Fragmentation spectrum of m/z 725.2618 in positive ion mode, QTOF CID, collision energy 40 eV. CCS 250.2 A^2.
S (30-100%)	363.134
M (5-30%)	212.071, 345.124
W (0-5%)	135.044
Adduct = [2M+H]+
Neutral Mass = 362.1267
Formula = C21H18N2O4
Fragments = 363.134 C21H19N2O4+; 345.124 C21H17N2O3+; 212.071 C13H10NO2+
Smiles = O=C(O)c1cccc(CNC(=O)c2cccn(Cc3ccccc3)c2=O)c1
